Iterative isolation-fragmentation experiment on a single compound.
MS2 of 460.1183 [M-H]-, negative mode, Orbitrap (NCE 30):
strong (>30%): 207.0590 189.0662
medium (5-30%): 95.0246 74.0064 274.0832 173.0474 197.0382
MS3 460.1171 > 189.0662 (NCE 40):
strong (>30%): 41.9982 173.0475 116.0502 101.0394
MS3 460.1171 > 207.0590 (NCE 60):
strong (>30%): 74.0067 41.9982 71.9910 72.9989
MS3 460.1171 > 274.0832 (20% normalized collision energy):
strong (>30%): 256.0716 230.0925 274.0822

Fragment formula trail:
C21H22N3O7S- -(C11H13NO5S)-> C10H9N2O2-
C21H22N3O7S- -(C11H11NO6)-> C10H11N2OS-
C21H22N3O7S- -(C8H10O3S)-> C13H12N3O4-
{"formula": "C21H23N3O7S", "class": "Lactams / Beta lactams", "smiles": "Cc1oc(=O)oc1COC(=O)C1N2C(=O)C(NC(=O)C(N)c3ccccc3)C2SC1(C)C", "name": "Lenampicillin"}
